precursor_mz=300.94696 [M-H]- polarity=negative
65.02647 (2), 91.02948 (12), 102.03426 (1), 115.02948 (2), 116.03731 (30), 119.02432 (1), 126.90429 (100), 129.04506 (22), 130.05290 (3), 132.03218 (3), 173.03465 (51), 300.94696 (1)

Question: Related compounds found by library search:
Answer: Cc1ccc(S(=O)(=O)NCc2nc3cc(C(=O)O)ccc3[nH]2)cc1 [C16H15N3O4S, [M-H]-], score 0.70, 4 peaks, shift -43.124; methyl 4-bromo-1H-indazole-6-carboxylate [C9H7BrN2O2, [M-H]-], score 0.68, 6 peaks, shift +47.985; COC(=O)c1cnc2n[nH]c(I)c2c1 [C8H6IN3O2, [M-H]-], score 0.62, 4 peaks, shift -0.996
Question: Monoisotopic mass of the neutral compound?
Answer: 301.9552
Question: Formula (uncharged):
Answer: C9H7IN2O2
Question: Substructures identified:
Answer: ester; methoxy; benzene ring; pyrazole
Question: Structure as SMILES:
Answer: COC(=O)c1cc2[nH]ncc2cc1I
Question: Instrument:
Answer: Orbitrap ID-X
Question: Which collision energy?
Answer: NCE 60%
